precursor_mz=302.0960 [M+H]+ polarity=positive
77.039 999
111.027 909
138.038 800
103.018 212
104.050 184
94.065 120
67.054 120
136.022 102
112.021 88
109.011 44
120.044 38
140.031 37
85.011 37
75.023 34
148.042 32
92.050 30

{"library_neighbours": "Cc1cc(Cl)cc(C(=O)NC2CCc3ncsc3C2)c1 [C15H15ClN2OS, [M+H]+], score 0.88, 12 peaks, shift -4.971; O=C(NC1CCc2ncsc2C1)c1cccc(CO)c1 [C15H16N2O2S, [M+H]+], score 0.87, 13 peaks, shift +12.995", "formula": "C15H15N3O2S", "fragments": "138.038 C7H8NS+, 111.027 C6H7S+, 77.039 C6H5+", "rdbe": "10", "smiles": "NC(=O)c1ccc(C(=O)NC2CCc3ncsc3C2)cc1", "instrument": "Bruker timsTOF Pro 2", "collision_energy": "60 eV", "ccs": "177.6"}
